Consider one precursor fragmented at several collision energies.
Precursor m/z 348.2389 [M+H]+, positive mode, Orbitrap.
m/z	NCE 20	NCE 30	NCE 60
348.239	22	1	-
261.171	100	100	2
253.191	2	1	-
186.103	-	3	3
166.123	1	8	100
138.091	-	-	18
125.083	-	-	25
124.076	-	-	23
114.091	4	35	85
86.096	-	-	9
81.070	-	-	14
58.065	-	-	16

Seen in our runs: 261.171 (C14H21N4O+) tops the low-energy scan, 166.123 (C10H16NO+) tops the high-energy scan.
Product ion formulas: 261.171 C14H21N4O+; 166.123 C10H16NO+; 138.091 C8H12NO+; 125.083 C7H11NO+; 124.076 C7H10NO+; 114.091 C6H12NO+; 81.070 C6H9+; 58.065 C3H8N+
Formula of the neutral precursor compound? C18H29N5O2
Canonical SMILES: CN(CCN1CCOCC1)C(=O)C1CCC(Nc2cnccn2)CC1
